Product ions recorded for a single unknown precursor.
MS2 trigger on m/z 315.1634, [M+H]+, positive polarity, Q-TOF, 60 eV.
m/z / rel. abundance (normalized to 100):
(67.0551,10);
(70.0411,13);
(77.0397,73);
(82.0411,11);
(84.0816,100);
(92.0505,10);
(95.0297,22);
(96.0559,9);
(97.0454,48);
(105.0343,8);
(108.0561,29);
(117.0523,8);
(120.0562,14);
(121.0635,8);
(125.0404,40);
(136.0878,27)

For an [M+H]+ ion, the uncharged species has mass 315.1634 - 1.0073 = 314.1561 Da.
Accurate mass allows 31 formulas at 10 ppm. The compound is C14H20F2N4O2 (+2.2 ppm, 6 rings plus double bonds).
MS2 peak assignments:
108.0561 C5H6N3+, loss of C9H15F2NO2
95.0297 C3H5F2O+, loss of C11H16N4O
84.0816 C5H10N+, loss of C9H11F2N3O2; tetrahydropyridinium (piperidine type)
70.0411 C2H4N3+, loss of C12H17F2NO2
67.0551 C5H7+, loss of C9H14F2N4O2
Bond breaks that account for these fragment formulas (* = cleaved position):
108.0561 *CCC(*)c1nc[nH]n1
84.0816 *C1CCCCN1*
70.0411 *c1nc[nH]n1
67.0551 *C1(*)CCCC1
All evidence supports C14H20F2N4O2 with the connectivity C1(O)(C(F)(F)C(=O)N2CCCCC2c2nc[nH]n2)CCCC1.
